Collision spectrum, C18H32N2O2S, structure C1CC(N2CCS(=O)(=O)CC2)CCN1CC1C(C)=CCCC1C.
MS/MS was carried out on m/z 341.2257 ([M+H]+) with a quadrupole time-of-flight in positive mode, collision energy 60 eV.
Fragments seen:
Strong: 81.071 [C6H9+]	98.097 [C6H12N+]	206.191 [C14H24N+]. Medium: 70.066 [C4H8N+]	77.040 [C6H5+]	79.055 [C6H7+]	91.055 [C7H7+]	93.071 [C7H9+]	95.086 [C7H11+]	96.081 [C6H10N+]	105.070 [C8H9+]	121.102 [C9H13+]	123.118 [C9H15+]	124.113 [C8H14N+]	150.129 [C10H16N+]	152.144 [C10H18N+]	164.145 [C11H18N+]. Weak: 82.067 [C5H8N+]	84.081 [C5H10N+]	109.089 [C7H11N+].
